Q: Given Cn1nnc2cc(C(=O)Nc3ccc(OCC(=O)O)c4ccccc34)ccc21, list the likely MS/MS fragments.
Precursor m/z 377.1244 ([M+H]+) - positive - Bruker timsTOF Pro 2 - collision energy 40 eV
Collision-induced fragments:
77.038 3 C6H5+
78.034 3
104.049 25
105.033 2 C7H5O+
106.065 3
117.021 6
132.045 100
133.064 5
134.071 2 C7H8N3+
160.051 74 C8H6N3O+
